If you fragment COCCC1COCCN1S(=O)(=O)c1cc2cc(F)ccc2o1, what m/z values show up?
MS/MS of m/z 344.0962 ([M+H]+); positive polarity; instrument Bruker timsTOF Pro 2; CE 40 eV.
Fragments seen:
MAJOR [> 30 %] at m/z 84.045 [C4H6NO+] 151.020 198.987 [C8H4FO3S+].
MODERATE [5–30 %] at m/z 107.030 [C7H4F+] 113.085 [C6H11NO+] 123.025 135.026 149.040 177.059 [C7H13O3S+] 190.067.
MINOR [≤ 5 %] at m/z 95.030 112.076 [C6H10NO+] 191.070 220.077 242.027 284.037.
CCS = 168.8
